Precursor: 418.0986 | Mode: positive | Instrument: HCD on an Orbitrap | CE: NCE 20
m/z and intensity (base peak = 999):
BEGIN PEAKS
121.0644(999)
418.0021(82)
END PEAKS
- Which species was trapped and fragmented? [M+H]+
- Mass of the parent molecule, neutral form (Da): 417.0914
- Formulas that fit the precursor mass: C20H20ClN3O3S (-0.2 ppm), C11H22ClFN7O3PS (-0.4 ppm), C21H13ClFN7 (+2.0 ppm), C16H18F3N5OS2 (+2.0 ppm); 115 CHNOPSFCl formulas within 5 ppm
- What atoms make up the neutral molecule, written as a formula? C20H20ClN3O3S
- Formula, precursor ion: C20H21ClN3O3S+
- Identify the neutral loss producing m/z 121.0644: C12H12ClN3O2S
